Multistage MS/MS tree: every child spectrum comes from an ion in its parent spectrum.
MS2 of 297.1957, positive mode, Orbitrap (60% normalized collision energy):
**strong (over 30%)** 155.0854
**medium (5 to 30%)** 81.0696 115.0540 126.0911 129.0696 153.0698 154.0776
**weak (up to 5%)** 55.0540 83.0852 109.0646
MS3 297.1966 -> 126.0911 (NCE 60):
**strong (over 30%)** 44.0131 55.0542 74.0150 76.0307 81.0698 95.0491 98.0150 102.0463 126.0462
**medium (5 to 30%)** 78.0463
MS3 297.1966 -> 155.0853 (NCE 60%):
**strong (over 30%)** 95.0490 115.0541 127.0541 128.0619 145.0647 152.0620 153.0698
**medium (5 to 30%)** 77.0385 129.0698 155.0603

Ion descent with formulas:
C19H25N2O+ -(C12H13N)-> C7H12NO+
C19H25N2O+ -(C7H14N2O)-> C12H11+
1. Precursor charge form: [M+H]+
2. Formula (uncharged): C19H24N2O
3. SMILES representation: CC(NC(=O)C1CCCC1CN)c1cccc2ccccc12
